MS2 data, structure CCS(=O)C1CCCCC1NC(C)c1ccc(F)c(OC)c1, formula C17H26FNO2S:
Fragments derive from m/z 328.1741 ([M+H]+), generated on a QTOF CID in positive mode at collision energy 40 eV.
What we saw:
STRONG, above 30% of base peak	153.0717, 98.0970
MEDIUM, 5-30%	138.0481, 81.0703, 103.0550, 176.1110
WEAK, below 5%	121.0451, 79.0549, 148.0792, 123.0606, 109.0456, 77.0391, 133.0656, 105.0703, 125.0405
